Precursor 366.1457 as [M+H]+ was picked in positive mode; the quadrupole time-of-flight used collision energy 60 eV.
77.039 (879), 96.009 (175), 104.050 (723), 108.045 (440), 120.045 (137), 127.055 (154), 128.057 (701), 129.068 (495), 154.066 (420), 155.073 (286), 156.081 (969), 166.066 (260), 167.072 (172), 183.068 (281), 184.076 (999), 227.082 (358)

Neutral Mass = 365.1376
Candidate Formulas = C16H26F2NO2PS (-1.6 ppm), C20H19N3O4 (+2.4 ppm), C10H26ClFN5O4P (-2.9 ppm), C15H25F2N3OS2 (-6.3 ppm); 84 CHNOPSFCl formulas within 10 ppm
Formula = C20H19N3O4
Fragments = 184.076 C12H10NO+; 156.081 C11H10N+; 77.039 C6H5+
Smiles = O=C(NCc1ccc(Oc2ccccc2)nc1)c1ncoc1C1CCCO1
